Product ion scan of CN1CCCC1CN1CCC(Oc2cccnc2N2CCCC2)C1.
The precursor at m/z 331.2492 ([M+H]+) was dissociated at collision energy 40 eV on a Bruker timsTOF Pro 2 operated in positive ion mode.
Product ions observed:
LOW [0-5%]: 96.0808 [C6H10N+]
MID [5-30%]: 70.0652 [C4H8N+],84.0808 [C5H10N+],165.1029 [C9H13N2O+],167.1550 [C10H19N2+]
HIGH [30-100%]: 98.0967 [C6H12N+]
